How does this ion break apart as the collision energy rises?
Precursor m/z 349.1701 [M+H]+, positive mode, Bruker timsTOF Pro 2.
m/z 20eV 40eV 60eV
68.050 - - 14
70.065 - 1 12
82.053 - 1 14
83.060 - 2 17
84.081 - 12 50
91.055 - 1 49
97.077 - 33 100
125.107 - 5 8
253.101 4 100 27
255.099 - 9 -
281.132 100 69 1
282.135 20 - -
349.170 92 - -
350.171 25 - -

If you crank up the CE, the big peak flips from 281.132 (C14H21N2O2S+) to 97.077 (C5H9N2+).
Formula: C17H24N4O2S
Smiles: Cc1ccc(S(=O)(=O)N2CCN(CCCn3ccnc3)CC2)cc1
Name: 1-[3-(1H-imidazol-1-yl)propyl]-4-(4-methylbenzenesulfonyl)piperazine
